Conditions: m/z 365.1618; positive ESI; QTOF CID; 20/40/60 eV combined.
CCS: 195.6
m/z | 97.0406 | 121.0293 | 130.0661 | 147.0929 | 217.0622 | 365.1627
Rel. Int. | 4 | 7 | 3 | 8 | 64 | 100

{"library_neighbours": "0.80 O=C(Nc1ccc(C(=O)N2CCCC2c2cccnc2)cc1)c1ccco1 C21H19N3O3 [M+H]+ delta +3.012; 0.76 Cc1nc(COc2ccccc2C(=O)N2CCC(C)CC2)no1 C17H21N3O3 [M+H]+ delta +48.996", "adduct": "[M+H]+", "neutral_mass": "364.1535", "candidate_formulas": "C20H20N4O3 (+2.7 ppm), C20H20F4N2 (-4.8 ppm), C15H26FN2O5P (-5.0 ppm), C12H27F2N2O6P (-8.1 ppm); 80 CHNOPSFCl formulas within 10 ppm", "formula": "C20H20N4O3", "precursor_ion": "C20H21N4O3+", "name": "4-(1-{4-[(5-methyl-1,2,4-oxadiazol-3-yl)methoxy]benzoyl}pyrrolidin-2-yl)pyridine", "smiles": "Cc1nc(COc2ccc(C(=O)N3CCCC3c3ccncc3)cc2)no1"}
